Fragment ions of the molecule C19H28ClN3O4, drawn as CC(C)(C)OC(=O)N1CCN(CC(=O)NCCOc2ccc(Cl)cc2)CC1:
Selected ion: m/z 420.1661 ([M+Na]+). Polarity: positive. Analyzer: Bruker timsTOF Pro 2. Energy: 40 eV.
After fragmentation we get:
(320.112 | 100) C14H20ClN3NaO2+
(320.099 | 14)
(322.137 | 13)
(323.118 | 6)
(322.122 | 5)
(280.047 | 4)
